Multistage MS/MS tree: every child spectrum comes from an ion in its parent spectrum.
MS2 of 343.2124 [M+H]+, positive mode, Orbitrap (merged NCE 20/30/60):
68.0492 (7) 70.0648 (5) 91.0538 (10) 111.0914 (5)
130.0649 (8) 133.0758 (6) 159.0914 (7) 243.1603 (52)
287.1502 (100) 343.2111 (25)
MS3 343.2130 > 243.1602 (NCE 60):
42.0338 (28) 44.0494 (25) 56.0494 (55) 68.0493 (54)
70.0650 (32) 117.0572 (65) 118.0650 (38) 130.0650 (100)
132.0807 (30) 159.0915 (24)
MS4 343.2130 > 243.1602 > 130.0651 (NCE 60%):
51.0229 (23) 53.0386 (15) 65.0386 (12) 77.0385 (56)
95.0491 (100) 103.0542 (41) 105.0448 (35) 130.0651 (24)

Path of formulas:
C19H27N4O2+ -(C5H8O2)-> C14H19N4+
Formula: C19H26N4O2
Structural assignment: Cc1cc(N2CCN(C(=O)OC(C)(C)C)CC2)n(-c2ccccc2)n1
